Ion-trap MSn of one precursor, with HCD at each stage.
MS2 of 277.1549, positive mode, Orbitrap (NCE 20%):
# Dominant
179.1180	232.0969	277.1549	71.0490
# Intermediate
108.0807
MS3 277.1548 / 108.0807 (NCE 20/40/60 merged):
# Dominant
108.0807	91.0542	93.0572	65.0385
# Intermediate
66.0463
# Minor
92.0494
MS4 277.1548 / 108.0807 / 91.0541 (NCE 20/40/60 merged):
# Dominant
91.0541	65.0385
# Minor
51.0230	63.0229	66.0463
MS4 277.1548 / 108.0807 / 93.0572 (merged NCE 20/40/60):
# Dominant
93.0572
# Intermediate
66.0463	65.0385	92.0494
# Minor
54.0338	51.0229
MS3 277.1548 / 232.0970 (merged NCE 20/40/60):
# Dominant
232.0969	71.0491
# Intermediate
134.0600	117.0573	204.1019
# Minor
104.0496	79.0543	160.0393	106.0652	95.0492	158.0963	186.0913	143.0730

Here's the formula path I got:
C15H21N2O3+, minus C8H11NO3 gives C7H10N+, minus H3N gives C7H7+
C15H21N2O3+, minus C8H11NO3 gives C7H10N+, minus CH3 gives C6H7N+
C15H21N2O3+, minus C2H7N gives C13H14NO3+
Which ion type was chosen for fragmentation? [M+H]+
Candidate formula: C15H20N2O3
Proposed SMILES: Cc1ccc(C(=O)NCC)cc1NC(=O)C1CCCO1
What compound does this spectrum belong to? (2R)-N-[5-(ethylcarbamoyl)-2-methylphenyl]oxolane-2-carboxamide
